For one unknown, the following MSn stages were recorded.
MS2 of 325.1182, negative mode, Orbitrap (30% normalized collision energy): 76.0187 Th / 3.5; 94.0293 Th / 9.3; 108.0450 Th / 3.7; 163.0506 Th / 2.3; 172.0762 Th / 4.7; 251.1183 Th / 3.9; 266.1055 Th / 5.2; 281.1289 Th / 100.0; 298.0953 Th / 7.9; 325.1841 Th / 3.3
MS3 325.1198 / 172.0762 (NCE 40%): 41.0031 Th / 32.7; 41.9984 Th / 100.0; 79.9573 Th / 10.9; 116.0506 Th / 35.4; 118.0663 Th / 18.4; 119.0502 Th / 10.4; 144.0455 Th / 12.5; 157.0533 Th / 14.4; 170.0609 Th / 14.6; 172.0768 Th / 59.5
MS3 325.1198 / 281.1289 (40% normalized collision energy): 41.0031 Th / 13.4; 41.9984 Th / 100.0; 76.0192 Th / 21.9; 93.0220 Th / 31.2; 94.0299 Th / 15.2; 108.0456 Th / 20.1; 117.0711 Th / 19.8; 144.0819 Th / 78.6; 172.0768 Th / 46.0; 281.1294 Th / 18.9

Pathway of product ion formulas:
C18H17N2O4-, minus C7H7NO3 gives C11H10NO-
C18H17N2O4-, minus CO2 gives C17H17N2O2-
{"adduct": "[M-H]-", "formula": "C18H18N2O4", "smiles": "COc1cc(C(=O)O)nc(C(=O)NCC2(c3ccccc3)CC2)c1"}
